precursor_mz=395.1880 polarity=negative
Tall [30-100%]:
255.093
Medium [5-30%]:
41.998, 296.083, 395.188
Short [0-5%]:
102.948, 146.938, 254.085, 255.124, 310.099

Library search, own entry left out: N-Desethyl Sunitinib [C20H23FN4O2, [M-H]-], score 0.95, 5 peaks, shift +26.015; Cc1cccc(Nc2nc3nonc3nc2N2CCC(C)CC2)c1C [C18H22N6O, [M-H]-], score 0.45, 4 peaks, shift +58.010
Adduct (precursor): [M-H]-
What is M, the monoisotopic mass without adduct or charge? 396.1962
Formulas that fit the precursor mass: C22H25FN4O2 (-2.2 ppm), C19H34F2O2S2 (-3.9 ppm), C12H29ClN10OS (+4.5 ppm); 43 CHNOPSFCl formulas within 5 ppm
Neutral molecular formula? C22H25FN4O2
Report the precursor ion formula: C22H24FN4O2-
Identify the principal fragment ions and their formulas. 41.998 CNO-
What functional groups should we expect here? amide; lactam; tertiary amine; benzene ring; pyrrolidine; aryl fluoride
Identify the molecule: Toceranib
Top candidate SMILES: Cc1[nH]c(C=C2C(=O)Nc3ccc(F)cc32)c(C)c1C(=O)NCCN1CCCC1
Instrument: Orbitrap ID-X
Collision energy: 45% (normalized)
